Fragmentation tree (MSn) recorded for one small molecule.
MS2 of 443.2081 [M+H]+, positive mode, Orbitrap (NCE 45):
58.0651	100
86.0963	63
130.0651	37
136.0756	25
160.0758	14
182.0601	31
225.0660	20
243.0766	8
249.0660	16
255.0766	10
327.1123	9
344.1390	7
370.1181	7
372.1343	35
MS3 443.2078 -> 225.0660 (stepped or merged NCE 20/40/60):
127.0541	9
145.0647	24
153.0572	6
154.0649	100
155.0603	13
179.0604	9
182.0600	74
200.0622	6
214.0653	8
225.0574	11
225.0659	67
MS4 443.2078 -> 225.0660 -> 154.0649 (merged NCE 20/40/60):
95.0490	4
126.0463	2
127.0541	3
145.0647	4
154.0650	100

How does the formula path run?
C26H27N4O3+ -(C13H18N2O)-> C13H9N2O2+ -(C2HNO2)-> C11H8N+
formula	C26H26N4O3
smiles	COc1ccc2c(c1)c(C1=C(c3c[nH]c4ccccc34)C(=O)NC1=O)cn2CCCN(C)C
